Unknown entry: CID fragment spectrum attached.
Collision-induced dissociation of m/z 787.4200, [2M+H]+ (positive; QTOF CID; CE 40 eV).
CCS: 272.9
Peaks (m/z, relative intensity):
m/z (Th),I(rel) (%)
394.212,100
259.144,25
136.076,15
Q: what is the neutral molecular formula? C23H27N3O3. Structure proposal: COc1ccccc1N1CC(C(=O)N2CCCN(c3ccccc3)CC2)CC1=O.
